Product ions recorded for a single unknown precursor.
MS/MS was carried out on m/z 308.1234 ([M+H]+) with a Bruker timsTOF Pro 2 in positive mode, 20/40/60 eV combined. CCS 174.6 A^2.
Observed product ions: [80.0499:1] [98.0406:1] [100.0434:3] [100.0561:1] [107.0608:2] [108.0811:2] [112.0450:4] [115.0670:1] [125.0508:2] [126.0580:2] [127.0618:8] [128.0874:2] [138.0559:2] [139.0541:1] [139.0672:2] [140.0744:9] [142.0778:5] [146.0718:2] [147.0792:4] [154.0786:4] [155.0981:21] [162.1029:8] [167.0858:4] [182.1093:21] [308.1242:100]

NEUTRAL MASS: 307.1155
PRECURSOR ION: C15H19FN3OS+
FRAGMENTS: 182.1093 C9H13FN3+; 162.1029 C9H12N3+; 154.0786 C7H9FN3+; 142.0778 C6H9FN3+
FORMULA: C15H18FN3OS
GROUPS: aniline nitrogen; morpholine; thiophene; pyrimidine; aryl fluoride
SMILES: CCc1ncnc(N2CC(C)OC(c3ccsc3)C2)c1F
